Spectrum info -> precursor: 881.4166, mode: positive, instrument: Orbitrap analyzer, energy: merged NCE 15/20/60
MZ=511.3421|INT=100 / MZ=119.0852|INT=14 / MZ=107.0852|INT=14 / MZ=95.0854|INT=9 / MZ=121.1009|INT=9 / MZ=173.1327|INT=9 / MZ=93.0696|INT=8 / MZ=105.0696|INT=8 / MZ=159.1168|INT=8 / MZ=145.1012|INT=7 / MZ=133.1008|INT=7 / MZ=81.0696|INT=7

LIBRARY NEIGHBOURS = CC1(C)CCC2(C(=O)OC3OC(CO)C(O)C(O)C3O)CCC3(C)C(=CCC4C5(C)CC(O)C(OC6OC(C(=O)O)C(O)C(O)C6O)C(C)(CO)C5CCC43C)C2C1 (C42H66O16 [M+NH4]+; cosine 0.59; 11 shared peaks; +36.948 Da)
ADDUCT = [M+H]+
FORMULA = C44H64O18
FRAGMENTS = 511.3421 C32H47O5+
